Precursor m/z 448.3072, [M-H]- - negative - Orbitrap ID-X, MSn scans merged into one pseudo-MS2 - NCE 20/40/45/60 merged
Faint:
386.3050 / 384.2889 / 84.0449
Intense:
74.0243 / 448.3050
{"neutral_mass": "449.3141", "candidate_formulas": "C19H43N7O3S (-0.7 ppm), C26H43NO5 (+0.8 ppm), C23H44FNO6 (-1.8 ppm), C27H44FNOS (+3.8 ppm), C24H40FN5O2 (-4.7 ppm); 15 CHNOPSFCl formulas within 5 ppm", "formula": "C26H43NO5", "fragments": "386.3050 C25H40NO2-, 74.0243 C2H4NO2-", "smiles": "CC(CCC(=O)NCC(=O)O)C1CCC2C3C(O)CC4CC(O)CCC4(C)C3CCC12C", "main_genus": "Homo"}
